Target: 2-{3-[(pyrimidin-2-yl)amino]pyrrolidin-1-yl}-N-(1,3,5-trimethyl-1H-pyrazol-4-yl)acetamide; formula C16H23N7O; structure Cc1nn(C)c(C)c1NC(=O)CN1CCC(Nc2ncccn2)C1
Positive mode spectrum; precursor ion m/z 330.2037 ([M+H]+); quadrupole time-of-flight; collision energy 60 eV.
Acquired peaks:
{"mz": [152.082, 148.088, 146.072, 138.104, 134.072, 133.064, 132.057, 124.087, 123.093, 122.072, 120.057, 109.077, 108.056, 96.056, 95.061, 82.066, 80.050, 79.030], "y": [8, 6, 2, 8, 11, 3, 2, 4, 5, 2, 22, 5, 9, 5, 3, 100, 7, 3], "ann": ["C7H10N3O+", "C8H10N3+", "C8H8N3+", "C7H12N3+", "C7H8N3+", "", "C7H6N3+", "C6H10N3+", "", "C6H8N3+", "C6H6N3+", "C6H9N2+", "C5H6N3+", "C4H6N3+", "C5H7N2+", "C5H8N+", "C5H6N+", "C4H3N2+"]}
